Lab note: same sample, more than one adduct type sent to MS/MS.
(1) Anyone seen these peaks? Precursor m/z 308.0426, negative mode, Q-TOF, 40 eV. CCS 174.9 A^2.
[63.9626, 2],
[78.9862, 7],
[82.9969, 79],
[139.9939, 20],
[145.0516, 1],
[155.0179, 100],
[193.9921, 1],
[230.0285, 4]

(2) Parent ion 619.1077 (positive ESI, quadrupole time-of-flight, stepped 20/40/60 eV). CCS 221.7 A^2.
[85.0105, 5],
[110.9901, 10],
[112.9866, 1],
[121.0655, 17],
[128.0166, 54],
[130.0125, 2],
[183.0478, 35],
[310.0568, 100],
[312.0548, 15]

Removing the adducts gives 309.0499 from 308.0426 as [M-H]-; 309.0502 from 619.1077 as [2M+H]+.
- Neutral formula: C14H15NO3S2
- Write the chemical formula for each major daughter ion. from the [M-H]- precursor, 155.0179 C7H7O2S-, 139.9939 C6H4O2S-, 82.9969 C4H3S-, 78.9862 CH3O2S-
- Output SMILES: CC(NC(=O)c1cccs1)c1ccc(S(C)(=O)=O)cc1
